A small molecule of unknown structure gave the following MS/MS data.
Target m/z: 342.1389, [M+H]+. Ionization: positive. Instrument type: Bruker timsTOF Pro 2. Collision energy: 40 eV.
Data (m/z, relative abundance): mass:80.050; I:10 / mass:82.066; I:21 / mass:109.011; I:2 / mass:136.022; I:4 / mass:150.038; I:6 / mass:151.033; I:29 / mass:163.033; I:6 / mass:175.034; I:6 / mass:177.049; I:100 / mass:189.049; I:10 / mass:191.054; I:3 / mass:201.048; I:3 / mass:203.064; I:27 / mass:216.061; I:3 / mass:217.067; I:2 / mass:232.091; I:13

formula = C17H19N5OS
smiles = c1ccc2sc(N3CCN(Cc4noc(C5CC5)n4)CC3)nc2c1
